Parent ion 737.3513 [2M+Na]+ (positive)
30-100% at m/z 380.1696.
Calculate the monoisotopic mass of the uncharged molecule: 357.1801
Formula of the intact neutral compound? C18H23N5O3
Identify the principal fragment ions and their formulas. 380.1696 C18H23N5NaO3+
Which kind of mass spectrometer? Bruker timsTOF Pro 2
Energy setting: 40 eV
Collision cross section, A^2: 273.2
